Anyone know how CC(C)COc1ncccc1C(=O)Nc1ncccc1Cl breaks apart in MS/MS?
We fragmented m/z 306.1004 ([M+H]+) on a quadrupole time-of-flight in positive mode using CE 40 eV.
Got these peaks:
strong (>30%): 122.024
medium (5-30%): 94.029 129.022
